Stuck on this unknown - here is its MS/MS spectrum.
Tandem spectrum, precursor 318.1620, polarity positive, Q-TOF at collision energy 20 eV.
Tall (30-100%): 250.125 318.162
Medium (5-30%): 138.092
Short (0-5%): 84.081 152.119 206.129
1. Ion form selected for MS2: [M+H]+
2. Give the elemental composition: C17H20FN3O2
3. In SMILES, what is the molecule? O=C(CCOc1cccc(F)c1)N1CCCC1Cn1cccn1
4. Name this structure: 3-(3-fluorophenoxy)-1-{2-[(1H-pyrazol-1-yl)methyl]pyrrolidin-1-yl}propan-1-one
